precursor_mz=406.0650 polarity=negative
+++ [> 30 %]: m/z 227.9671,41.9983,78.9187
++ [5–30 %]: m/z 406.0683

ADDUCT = [M-H]-
FORMULA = C19H22BrNO4
FRAGMENTS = 227.9671 C8H7BrNO2-; 78.9187 Br-; 41.9983 CNO-
GROUPS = amide; alcohol; methoxy; benzene ring; aryl bromide
SMILES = COc1ccc(Br)c(C(=O)NCC(OCCO)c2ccc(C)cc2)c1
INSTRUMENT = Orbitrap ID-X
COLLISION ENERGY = 20% (normalized)
